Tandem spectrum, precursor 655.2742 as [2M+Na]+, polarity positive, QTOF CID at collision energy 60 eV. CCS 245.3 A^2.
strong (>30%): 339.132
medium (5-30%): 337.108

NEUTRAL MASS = 316.1423
FORMULA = C17H20N2O4
FRAGMENTS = 339.132 C17H20N2NaO4+
RDBE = 9
